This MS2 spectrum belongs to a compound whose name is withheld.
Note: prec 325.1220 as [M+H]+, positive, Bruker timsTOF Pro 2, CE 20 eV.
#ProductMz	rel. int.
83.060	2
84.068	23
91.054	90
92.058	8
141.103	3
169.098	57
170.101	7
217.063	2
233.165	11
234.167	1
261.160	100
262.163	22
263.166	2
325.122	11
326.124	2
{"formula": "C15H20N2O4S", "groups": "lactone, tertiary amine, sulfonamide, benzene ring, piperazine", "smiles": "O=C1OCCC1N1CCN(S(=O)(=O)Cc2ccccc2)CC1"}
